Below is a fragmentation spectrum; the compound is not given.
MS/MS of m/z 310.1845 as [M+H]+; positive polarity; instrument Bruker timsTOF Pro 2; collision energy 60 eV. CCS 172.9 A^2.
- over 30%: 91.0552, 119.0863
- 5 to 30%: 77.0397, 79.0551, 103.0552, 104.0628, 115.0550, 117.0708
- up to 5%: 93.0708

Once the [M+H]+ adduct is accounted for, M = 310.1845 - 1.0073 = 309.1772 Da.
Within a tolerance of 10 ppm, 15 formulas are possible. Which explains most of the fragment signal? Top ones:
C12H22F3N5O -1.4 ppm, 100%
C15H21F2N5 +2.3 ppm, 100%
C17H27NO2S +3.1 ppm, 100%
C14H23N5O3 -9.3 ppm, 100%
Coverage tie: C17H27NO2S and C15H21F2N5. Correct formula C17H27NO2S, mass error +3.1 ppm, RDBE 5.
Annotated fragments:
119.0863 C9H11+, loss of C8H17NO2S
117.0708 C9H9+, loss of C8H19NO2S
104.0628 C8H8+, loss of C9H20NO2S
103.0552 C8H7+, loss of C9H21NO2S
93.0708 C7H9+, loss of C10H19NO2S
91.0552 C7H7+, loss of C10H21NO2S; benzyl/tropylium
77.0397 C6H5+, loss of C11H23NO2S; phenyl
These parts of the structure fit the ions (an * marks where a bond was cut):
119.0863 *Cc1cc(C)ccc1C
117.0708 *Cc1cc(C)ccc1C
104.0628 *c1cc(C)ccc1C
103.0552 *c1cc(C)ccc1C
Pretty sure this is c1c(C)ccc(C)c1CS(=O)C(C)C(=O)NC(C)(C)CC - formula checks out as C17H27NO2S.
